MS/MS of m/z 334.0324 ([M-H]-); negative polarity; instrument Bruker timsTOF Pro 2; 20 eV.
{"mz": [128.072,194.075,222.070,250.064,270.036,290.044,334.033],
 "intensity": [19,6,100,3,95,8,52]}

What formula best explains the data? C13H15ClFNO4S. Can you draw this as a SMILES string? O=C(O)C1CCCN(S(=O)(=O)Cc2c(F)cccc2Cl)C1.
